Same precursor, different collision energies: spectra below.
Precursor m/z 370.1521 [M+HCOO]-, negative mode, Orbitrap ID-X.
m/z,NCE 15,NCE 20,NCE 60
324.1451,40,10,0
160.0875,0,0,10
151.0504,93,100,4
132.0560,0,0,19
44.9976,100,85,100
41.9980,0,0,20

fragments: 324.1451 C17H18N5O2-, 41.9980 CNO-
formula: C17H19N5O2
smiles: CCn1c(CCNC(=O)c2ccc(OC)nc2)nc2cccnc21
